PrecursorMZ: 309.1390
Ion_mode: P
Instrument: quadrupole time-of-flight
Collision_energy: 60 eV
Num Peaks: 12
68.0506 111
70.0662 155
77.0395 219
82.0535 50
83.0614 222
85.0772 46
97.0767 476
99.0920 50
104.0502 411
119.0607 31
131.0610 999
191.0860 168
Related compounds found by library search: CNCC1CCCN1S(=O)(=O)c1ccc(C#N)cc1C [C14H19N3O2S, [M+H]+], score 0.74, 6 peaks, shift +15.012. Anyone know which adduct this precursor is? [M+H]+. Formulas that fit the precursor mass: C12H25N2O3PS (-2.0 ppm), C8H19F3N4O5 (+3.1 ppm), C14H20N4O2S (+3.3 ppm); 36 CHNOPSFCl formulas within 10 ppm. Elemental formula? C14H20N4O2S. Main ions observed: 131.0610 C8H7N2+, 97.0767 C5H9N2+, 83.0614 C4H7N2+. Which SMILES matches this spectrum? CCS(=O)(=O)N1CCN(Cc2nc3ccccc3[nH]2)CC1.
